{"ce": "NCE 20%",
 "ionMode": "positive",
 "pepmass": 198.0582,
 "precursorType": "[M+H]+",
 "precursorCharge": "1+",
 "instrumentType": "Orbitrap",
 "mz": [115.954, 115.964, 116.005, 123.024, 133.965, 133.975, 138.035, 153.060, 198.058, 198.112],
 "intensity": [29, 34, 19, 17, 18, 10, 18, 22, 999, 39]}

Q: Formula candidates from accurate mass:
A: C9H11NO2S (-0.6 ppm), C7H5F2N5 (-1.9 ppm), C4H12ClN5S (+3.7 ppm), C6H9F2NO4 (+4.9 ppm)
Q: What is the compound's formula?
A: C9H11NO2S
Q: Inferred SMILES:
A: Cc1nc(C2CC2)sc1CC(=O)O
